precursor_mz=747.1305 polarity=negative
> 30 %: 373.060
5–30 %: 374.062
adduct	[2M-H]-
neutral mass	374.0685
formula	C16H14N4O5S
instrument	Bruker timsTOF Pro 2
collision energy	40 eV
ccs	236.5
